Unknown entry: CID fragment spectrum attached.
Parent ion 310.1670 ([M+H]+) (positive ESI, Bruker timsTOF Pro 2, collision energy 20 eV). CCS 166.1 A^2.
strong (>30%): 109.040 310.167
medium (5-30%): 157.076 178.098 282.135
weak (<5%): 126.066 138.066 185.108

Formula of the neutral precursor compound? C17H19N5O
Can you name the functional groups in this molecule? amide; aniline nitrogen; nitrile; benzene ring; pyrrolidine; pyrazole
Any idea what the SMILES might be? CN(c1cccc(C#N)c1)C1CCN(C(=O)c2ccn(C)n2)C1
